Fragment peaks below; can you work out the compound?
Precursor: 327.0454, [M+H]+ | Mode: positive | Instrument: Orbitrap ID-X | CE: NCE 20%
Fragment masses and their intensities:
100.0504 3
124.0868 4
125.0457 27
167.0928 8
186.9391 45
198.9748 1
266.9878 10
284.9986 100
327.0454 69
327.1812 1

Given [M+H]+, one obtains M = 327.0454 - 1.0073 = 326.0381 Da.
The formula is C12H15BrN4O2 (+0.9 ppm, RDBE 7).
Fragment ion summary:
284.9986 C9H10BrN4O2+, loss of propene (C3H6)
266.9878 C9H8BrN4O+, loss of C3H8O
186.9391 C6H4BrO2+, loss of C6H12N4
167.0928 C7H11N4O+, loss of C5H5BrO
125.0457 C4H5N4O+, loss of C8H11BrO
124.0868 C6H10N3+, loss of C6H6BrNO2
Here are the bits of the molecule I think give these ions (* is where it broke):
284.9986 *n1cnnc1CNC(=O)c1oc(Br)cc1C
186.9391 *C(=O)c1oc(Br)cc1C
167.0928 *C(=O)NCc1nncn1C(C)C
125.0457 *C(=O)NCc1nncn1*
The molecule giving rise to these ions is Cc1cc(Br)oc1C(=O)NCc1nncn1C(C)C (C12H15BrN4O2).
